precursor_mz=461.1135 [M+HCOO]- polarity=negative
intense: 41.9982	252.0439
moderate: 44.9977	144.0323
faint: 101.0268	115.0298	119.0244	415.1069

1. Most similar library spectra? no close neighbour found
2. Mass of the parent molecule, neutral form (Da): 416.1154
3. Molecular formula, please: C19H20N4O5S
4. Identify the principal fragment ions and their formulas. 415.1069 C19H19N4O5S-; 252.0439 C10H10N3O3S-; 41.9982 CNO-
5. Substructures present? amide, methoxy, sulfonamide, benzene ring
6. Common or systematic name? 5-[4-(DIMETHYLSULFAMOYL)PHENYL]-N-[(2-METHOXYPHENYL)METHYL]-1,3,4-OXADIAZOLE-2-CARBOXAMIDE
7. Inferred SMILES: S(=O)(=O)(c1ccc(-c2nnc(C(=O)NCc3ccccc3OC)o2)cc1)N(C)C
8. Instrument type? Orbitrap ID-X, MSn scans merged into one pseudo-MS2
9. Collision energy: NCE 15/20/40/60 merged
